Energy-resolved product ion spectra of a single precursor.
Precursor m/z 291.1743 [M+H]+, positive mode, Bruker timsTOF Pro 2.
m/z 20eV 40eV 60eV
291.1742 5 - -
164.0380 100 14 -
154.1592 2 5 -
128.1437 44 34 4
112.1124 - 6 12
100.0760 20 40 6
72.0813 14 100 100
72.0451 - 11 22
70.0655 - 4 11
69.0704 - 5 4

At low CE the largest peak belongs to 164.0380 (C5H10NO3S+); by high CE, 72.0813 (C4H10N+) is largest.
Question: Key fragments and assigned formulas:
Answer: 164.0380 C5H10NO3S+, 128.1437 C8H18N+, 112.1124 C7H14N+, 100.0760 C5H10NO+, 72.0813 C4H10N+, 72.0451 C3H6NO+, 70.0655 C4H8N+
Question: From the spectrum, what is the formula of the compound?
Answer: C13H26N2O3S
Question: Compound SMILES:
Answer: CC1CC(C)C(C)N(S(=O)(=O)C(C)C(=O)N(C)C)C1
